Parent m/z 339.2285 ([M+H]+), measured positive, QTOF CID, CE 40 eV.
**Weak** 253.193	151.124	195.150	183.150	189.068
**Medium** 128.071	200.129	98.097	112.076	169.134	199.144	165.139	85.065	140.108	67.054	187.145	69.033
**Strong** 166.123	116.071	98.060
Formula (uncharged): C18H30N2O4. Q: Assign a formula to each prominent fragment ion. 200.129 C10H18NO3+; 169.134 C9H17N2O+; 166.123 C10H16NO+; 128.071 C6H10NO2+; 116.071 C5H10NO2+; 112.076 C6H10NO+; 98.097 C6H12N+; 98.060 C5H8NO+. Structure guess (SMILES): CC1(C)CN(C(=O)C2CC2)CCN1C(=O)CCOC1CCOCC1.
